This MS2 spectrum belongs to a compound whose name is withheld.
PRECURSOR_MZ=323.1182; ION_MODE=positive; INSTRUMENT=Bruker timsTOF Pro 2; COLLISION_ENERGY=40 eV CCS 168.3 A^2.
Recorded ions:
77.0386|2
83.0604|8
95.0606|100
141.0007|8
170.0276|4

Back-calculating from [M+H]+, 323.1182 - 1.0073 yields a neutral mass of 322.1109 Da.
Exam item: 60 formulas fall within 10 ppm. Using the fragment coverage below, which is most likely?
C9H13F3N8O2 -1.3 ppm, 100%
C12H12F2N8O +2.2 ppm, 100%
C14H18N4O3S +3.0 ppm, 100%
C10H18N4O8 -4.8 ppm, 100%
C16H16F2N2O3 -6.1 ppm, 100%
On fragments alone C14H18N4O3S and C10H18N4O8 are a draw. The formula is C14H18N4O3S (+3.0 ppm, RDBE 8).
Explaining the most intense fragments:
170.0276 C7H8NO2S+, loss of C7H11N3O
141.0007 C6H5O2S+, loss of C8H14N4O
95.0606 C5H7N2+, loss of C9H12N2O3S
83.0604 C4H7N2+, loss of C10H12N2O3S
We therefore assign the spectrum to Cn1cc(CNC(=O)CCNS(=O)(=O)c2ccccc2)cn1, a compound of formula C14H18N4O3S.
